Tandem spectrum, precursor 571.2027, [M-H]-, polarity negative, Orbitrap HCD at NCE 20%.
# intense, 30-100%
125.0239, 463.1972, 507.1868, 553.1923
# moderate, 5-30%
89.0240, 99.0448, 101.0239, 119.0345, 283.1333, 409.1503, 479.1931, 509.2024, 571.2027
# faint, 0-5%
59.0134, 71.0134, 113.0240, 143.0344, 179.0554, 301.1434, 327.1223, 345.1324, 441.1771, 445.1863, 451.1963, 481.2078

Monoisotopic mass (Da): 572.2105. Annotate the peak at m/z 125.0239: C6H5O3-. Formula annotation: C26H36O14. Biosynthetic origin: Terpenoids / Triterpenoids. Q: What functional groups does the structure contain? lactone, alcohol, glycoside. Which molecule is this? Eurycomanol 2-O-. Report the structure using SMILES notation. C=C1C(O)C2(O)OCC34C(CC5C(C)=CC(OC6OC(CO)C(O)C(O)C6O)C(O)C5(C)C23)OC(=O)C(O)C14O.
